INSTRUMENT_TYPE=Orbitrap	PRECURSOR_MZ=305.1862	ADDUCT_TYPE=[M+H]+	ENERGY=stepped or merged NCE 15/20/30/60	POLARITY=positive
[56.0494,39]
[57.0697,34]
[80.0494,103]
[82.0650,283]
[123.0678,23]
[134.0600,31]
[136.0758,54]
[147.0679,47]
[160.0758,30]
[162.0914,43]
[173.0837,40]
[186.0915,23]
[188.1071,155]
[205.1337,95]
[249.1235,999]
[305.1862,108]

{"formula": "C17H24N2O3", "smiles": "C1C2CC(CN2C(=O)OC(C)(C)C)N1c1cccc(OC)c1"}
